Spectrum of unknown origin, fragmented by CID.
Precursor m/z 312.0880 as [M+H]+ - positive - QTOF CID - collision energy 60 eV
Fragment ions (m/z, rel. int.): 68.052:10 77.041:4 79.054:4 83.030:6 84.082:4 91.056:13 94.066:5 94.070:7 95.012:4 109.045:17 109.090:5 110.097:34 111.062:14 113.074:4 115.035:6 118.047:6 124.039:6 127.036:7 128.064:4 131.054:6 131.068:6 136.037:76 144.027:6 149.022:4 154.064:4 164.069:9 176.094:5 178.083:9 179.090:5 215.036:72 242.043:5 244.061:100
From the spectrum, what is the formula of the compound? C12H16F3NO3S
Which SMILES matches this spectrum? O=C(C1CC1)N1CC2C(C(F)(F)F)(CCCS2(=O)=O)C1
